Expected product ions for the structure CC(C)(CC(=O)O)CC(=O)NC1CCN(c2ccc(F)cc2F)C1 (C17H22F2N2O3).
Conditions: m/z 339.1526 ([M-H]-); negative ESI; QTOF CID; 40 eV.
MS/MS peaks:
Peak m/z   Rel. Int.
=====================
295.163    38
279.130    14
177.083    100
154.124    52
149.052    70
142.047    5
138.067    14
128.031    6
114.092    53
113.097    6
98.060     6
97.066     23
